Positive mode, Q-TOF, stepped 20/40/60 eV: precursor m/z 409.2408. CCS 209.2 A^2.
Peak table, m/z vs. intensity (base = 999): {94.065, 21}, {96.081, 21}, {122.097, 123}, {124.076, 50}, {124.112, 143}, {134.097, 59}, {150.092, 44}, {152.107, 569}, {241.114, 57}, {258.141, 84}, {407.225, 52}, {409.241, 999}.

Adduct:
[M+H]+
Which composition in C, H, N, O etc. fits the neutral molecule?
C24H29FN4O
Output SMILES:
O=C(C1CC2CCCCN2C1)N1CCC(c2nccc(-c3ccc(F)cc3)n2)CC1
